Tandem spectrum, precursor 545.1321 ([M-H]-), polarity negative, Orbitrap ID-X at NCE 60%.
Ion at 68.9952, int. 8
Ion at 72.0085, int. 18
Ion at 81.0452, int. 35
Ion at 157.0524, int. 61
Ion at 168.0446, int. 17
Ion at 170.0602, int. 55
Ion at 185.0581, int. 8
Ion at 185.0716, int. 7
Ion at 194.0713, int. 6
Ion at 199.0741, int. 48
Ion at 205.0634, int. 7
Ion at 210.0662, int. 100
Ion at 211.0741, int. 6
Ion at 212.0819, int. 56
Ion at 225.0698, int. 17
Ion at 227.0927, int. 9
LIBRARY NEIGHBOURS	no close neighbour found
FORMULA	C25H22ClF3N6O3
FRAGMENTS	212.0819 C12H10N3O-; 81.0452 C4H5N2-; 72.0085 C2H2NO2-
SMILES	Cc1ccn(-c2cc(Cl)ccc2C(Oc2cc(-c3ccc(CC(N)C(=O)O)cc3)nc(N)n2)C(F)(F)F)n1
NAME	Telotristat
